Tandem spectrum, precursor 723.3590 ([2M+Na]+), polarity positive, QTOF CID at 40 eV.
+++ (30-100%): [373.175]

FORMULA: C19H22N6O
PRECURSOR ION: C38H44N12NaO2+
FRAGMENTS: 373.175 C19H22N6NaO+
